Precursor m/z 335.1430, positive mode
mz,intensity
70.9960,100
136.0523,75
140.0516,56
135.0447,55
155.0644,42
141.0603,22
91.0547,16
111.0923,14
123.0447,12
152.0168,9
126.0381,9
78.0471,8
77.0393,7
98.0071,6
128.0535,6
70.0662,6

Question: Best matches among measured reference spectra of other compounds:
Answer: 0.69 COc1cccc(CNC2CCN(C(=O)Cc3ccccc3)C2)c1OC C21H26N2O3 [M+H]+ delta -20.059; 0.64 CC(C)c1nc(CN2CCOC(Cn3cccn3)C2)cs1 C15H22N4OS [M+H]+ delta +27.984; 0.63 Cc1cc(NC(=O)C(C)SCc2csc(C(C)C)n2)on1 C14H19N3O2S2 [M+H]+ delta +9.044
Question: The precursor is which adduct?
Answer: [M+H]+
Question: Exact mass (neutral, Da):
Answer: 334.1351
Question: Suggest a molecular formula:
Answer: C17H22N2O3S
Question: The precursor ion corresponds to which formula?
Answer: C17H23N2O3S+
Question: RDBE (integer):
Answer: 8
Question: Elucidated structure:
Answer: COc1cc(C)ccc1OCC(=O)NCc1csc(C(C)C)n1
Question: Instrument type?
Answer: Bruker timsTOF Pro 2
Question: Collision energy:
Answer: 60 eV
Question: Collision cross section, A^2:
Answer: 181.9
